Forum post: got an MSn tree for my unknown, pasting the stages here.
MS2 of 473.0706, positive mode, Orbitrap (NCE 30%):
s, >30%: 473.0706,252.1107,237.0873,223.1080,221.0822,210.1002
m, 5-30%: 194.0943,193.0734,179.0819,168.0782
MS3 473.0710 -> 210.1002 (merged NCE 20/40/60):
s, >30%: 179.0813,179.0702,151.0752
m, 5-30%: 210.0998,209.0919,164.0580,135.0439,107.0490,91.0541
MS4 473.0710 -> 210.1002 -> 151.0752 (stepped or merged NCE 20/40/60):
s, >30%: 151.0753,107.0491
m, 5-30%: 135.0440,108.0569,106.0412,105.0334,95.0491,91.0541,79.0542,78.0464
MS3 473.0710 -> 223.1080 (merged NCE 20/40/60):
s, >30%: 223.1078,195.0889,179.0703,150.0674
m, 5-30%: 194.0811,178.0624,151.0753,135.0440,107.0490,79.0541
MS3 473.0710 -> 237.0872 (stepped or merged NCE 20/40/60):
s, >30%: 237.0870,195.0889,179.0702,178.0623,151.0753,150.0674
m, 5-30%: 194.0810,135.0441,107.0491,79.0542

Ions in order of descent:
C22H22BrN2O5+ -(C12H8BrO2)-> C10H14N2O3+ -(CH3N2O)-> C9H11O2+
C22H22BrN2O5+ -(C11H7BrO2)-> C11H15N2O3+
C22H22BrN2O5+ -(C11H9BrO)-> C11H13N2O4+
ADDUCT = [M+H]+
FORMULA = C22H21BrN2O5
SMILES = COc1cc(OC)c(C=NNC(=O)COc2ccc3ccccc3c2Br)cc1OC
NAME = 2-[(1-bromo-2-naphthyl)oxy]-N'-(2,4,5-trimethoxybenzylidene)acetohydrazide
